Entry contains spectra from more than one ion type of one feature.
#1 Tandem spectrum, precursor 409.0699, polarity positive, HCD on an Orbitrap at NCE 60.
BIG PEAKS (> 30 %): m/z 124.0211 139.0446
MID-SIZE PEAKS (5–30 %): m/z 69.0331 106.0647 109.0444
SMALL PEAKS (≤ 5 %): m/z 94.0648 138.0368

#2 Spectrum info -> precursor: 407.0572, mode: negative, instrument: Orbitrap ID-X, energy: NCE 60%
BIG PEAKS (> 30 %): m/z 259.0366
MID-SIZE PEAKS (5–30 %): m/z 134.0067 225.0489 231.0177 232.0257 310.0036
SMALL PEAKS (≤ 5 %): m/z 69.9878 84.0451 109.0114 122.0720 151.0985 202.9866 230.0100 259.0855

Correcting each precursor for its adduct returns 408.0626 from 409.0699 as [M+H]+; 408.0645 from 407.0572 as [M-H]-.
Determine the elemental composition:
C18H20N2O3S3
Exercise: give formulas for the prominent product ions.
from the [M+H]+ precursor, 139.0446 C7H9NS+; 138.0368 C7H8NS+; 124.0211 C6H6NS+; 106.0647 C7H8N+; 69.0331 C4H5O+
Putative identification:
5-CYCLOPROPANECARBONYL-N-[2-(METHYLSULFANYL)PHENYL]-4H,5H,6H,7H-THIENO[3,2-C]PYRIDINE-2-SULFONAMIDE
What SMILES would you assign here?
CSc1ccccc1NS(=O)(=O)c1cc2c(s1)CCN(C(=O)C1CC1)C2
